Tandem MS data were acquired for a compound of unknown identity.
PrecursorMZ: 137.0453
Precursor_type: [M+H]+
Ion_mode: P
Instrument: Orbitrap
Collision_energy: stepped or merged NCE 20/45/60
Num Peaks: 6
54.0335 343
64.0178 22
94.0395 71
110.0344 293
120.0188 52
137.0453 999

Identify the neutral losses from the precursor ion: H3N (ammonia) to 120.0188
Deduce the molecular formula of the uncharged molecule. C5H4N4O
Write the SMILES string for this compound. O=c1ncnc2[nH][nH]cc1-2
Name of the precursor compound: allopurinol
